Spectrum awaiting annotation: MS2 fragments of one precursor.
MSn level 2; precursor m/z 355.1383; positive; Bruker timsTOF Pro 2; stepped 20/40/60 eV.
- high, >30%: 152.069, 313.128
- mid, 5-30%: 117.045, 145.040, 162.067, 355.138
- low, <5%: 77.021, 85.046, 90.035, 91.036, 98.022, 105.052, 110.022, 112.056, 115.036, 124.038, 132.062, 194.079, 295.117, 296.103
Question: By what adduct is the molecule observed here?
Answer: [M+H]+
Question: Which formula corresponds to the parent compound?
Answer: C16H17F3N4O2
Question: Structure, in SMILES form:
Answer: CC(=O)N1CC(NC(=O)c2ccc(C#N)c(C)n2)CCC1C(F)(F)F
Question: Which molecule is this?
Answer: N-[1-acetyl-6-(trifluoromethyl)piperidin-3-yl]-5-cyano-6-methylpyridine-2-carboxamide
